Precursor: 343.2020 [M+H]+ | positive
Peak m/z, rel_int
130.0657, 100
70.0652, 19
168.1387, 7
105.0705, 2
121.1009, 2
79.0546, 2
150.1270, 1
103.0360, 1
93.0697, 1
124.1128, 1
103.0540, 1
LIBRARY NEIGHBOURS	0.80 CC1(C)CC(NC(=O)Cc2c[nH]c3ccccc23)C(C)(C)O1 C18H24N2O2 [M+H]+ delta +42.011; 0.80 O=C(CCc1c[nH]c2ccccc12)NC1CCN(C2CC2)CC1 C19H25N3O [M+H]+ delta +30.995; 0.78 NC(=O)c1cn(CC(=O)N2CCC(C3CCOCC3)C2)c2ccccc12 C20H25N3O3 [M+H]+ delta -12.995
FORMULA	C20H26N2O3
FRAGMENTS	168.1387 C10H18NO+, 130.0657 C9H8N+, 70.0652 C4H8N+
GROUPS	amide, alcohol, benzene ring, indole, pyrrolidine
SMILES	c1(CC(=O)N2CCCC2C2COCCC2(C)O)c[nH]c2ccccc12
INSTRUMENT	Bruker timsTOF Pro 2
COLLISION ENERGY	40 eV
CCS	178.2
